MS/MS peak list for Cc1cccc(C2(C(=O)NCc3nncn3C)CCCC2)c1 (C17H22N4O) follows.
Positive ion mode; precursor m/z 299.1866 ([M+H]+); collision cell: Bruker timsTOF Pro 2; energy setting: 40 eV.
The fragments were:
(67.0544) 5 (C5H7+); (84.0559) 25 (C3H6N3+); (96.0562) 3 (C4H6N3+); (105.0706) 100 (C8H9+); (113.0830) 18 (C4H9N4+); (159.1176) 27 (C12H15+)
CCS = 174.2
